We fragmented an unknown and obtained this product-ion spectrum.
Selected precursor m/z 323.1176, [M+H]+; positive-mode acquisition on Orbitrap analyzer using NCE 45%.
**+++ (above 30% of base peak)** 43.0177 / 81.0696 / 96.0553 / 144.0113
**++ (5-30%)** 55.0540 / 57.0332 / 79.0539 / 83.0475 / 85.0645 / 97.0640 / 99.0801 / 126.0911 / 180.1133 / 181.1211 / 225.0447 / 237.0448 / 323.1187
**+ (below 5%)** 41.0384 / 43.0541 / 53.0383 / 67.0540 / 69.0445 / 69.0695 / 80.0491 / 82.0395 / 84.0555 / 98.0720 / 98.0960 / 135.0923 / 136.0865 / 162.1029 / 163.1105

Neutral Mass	322.1100
Fragments	96.0553 C4H6N3+, 81.0696 C6H9+, 43.0177 C2H3O+
Formula	C14H18N4O3S
Smiles	O=S(=O)(Nc1cnn(CC2CCCCO2)c1)c1cccnc1
